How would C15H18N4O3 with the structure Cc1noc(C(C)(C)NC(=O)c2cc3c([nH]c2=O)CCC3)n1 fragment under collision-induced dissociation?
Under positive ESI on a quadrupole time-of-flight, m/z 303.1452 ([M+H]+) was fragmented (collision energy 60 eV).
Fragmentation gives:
77.0386:297 78.0338:65 79.0543:508 91.0549:26 106.0288:77 106.0654:282 107.0493:27 116.0500:44 133.0758:22 134.0605:489 161.0712:22 162.0556:999
CCS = 170.9
